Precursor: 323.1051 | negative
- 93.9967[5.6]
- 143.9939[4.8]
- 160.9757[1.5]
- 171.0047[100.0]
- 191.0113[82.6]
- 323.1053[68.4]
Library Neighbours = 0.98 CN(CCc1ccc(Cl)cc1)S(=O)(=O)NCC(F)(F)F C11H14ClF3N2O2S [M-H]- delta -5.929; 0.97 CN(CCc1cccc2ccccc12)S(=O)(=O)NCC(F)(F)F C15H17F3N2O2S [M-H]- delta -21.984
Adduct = [M-H]-
Formula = C13H19F3N2O2S
Fragments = 171.0047 C3H5F2N2O2S-; 143.9939 C2H4F2NO2S-; 93.9967 CH4NO2S-
Smiles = Cc1ccc(CC(C)N(C)S(=O)(=O)NCC(F)(F)F)cc1
Instrument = Bruker timsTOF Pro 2
Collision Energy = 20 eV
Ccs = 170.4
